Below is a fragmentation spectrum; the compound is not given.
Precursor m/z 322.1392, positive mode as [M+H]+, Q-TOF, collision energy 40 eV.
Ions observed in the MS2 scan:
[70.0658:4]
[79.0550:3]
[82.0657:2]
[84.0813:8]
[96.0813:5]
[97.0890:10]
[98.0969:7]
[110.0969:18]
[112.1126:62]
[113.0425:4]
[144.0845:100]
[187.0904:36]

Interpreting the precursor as [M+H]+ gives M = 322.1392 - 1.0073, i.e. 321.1319 Da.
Formula: C16H20FN3OS, +2.5 ppm, RDBE 8 (one of 40 candidates at 10 ppm).
My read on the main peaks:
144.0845 C7H14NS+, loss of C9H7FN2O
112.1126 C7H14N+, loss of C9H7FN2OS
110.0969 C7H12N+, loss of C9H9FN2OS
98.0969 C6H12N+, loss of C10H9FN2OS
97.0890 C6H11N+, loss of C10H10FN2OS
96.0813 C6H10N+, loss of C10H11FN2OS
84.0813 C5H10N+, loss of C11H11FN2OS; tetrahydropyridinium (piperidine type)
Annotated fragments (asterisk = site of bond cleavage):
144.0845 *SCC1CCCN(C)C1
112.1126 *CC1CCCN(C)C1
110.0969 *CC1CCCN(C)C1
98.0969 *C1CCCN(C)C1
Structure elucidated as CN1CCCC(CSc2nnc(Cc3ccccc3F)o2)C1; its formula is C16H20FN3OS.
